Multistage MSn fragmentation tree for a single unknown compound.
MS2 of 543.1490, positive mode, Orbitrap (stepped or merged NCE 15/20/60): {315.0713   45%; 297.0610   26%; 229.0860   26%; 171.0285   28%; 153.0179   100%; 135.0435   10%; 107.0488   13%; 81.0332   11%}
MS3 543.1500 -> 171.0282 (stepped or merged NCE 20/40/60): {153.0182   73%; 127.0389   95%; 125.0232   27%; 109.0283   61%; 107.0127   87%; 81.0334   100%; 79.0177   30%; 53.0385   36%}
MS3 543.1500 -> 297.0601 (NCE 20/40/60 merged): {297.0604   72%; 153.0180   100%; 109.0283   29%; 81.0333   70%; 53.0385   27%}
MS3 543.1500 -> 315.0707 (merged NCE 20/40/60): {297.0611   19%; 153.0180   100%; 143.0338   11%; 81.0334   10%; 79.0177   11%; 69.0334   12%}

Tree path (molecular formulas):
C27H27O12+ -(C20H20O7)-> C7H7O5+
C27H27O12+ -(C14H14O4)-> C13H13O8+
C27H27O12+ -(C14H12O3)-> C13H15O9+
{"adduct": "[M+H]+", "formula": "C27H26O12", "np_class": "Shikimates and Phenylpropanoids / Stilbenoids / Monomeric stilbenes", "smiles": "O=C(OCC1OC(Oc2ccc(C=Cc3cc(O)cc(O)c3)cc2)C(O)C(O)C1O)c1cc(O)c(O)c(O)c1", "name": "Resveratrol 4'-(6-galloylglucoside)", "main_family": "Polygonaceae"}
